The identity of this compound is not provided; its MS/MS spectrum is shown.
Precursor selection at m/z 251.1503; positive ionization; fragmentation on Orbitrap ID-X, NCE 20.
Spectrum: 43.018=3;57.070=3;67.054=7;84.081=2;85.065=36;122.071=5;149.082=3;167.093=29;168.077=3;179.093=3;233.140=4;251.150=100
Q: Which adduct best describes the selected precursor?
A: [M+H]+
Q: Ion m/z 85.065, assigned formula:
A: C5H9O+
Q: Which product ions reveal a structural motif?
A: 57.070 = butyl cation
Q: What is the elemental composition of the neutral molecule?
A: C12H18N4O2
Q: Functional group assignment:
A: amide; pyrimidine
Q: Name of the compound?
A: 6-methyl-2-(methylamino)-N-[(oxolan-2-yl)methyl]pyrimidine-4-carboxamide
Q: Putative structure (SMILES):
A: CNc1nc(C)cc(C(=O)NCC2CCCO2)n1
